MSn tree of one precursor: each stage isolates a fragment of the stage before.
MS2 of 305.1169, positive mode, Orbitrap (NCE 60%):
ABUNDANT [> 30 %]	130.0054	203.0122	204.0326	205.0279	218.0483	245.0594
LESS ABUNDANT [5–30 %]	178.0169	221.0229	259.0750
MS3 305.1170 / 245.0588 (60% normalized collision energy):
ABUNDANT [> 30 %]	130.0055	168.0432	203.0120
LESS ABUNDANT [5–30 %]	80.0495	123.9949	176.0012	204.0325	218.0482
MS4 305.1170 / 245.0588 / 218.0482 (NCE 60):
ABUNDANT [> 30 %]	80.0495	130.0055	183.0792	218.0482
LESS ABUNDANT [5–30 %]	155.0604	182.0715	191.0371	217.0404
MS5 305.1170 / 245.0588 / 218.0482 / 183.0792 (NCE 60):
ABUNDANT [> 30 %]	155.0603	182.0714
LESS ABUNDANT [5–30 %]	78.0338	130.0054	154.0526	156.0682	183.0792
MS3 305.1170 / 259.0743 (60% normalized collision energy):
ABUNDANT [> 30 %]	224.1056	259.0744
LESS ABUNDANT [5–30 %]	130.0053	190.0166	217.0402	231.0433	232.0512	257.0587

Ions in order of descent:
C15H18ClN4O+, minus C3H8O gives C12H10ClN4+, minus CHN gives C11H9ClN3+, minus Cl gives C11H9N3+
C15H18ClN4O+, minus C2H6O gives C13H12ClN4+
1. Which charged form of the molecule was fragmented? [M+H]+
2. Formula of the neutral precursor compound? C15H17ClN4O
3. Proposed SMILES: CC(O)CC1CCCN1c1nc2cc(Cl)ccn2c1C#N
